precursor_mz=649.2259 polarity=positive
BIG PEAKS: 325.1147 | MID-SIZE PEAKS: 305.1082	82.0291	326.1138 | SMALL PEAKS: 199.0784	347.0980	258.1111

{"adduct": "[2M+H]+", "formula": "C16H15F3N2O2", "name": "3-methyl-5-{3-[3-(trifluoromethyl)phenyl]pyrrolidine-1-carbonyl}-1,2-oxazole", "smiles": "Cc1cc(C(=O)N2CCC(c3cccc(C(F)(F)F)c3)C2)on1", "instrument": "Bruker timsTOF Pro 2", "collision_energy": "stepped 20/40/60 eV", "ccs": "248.6"}
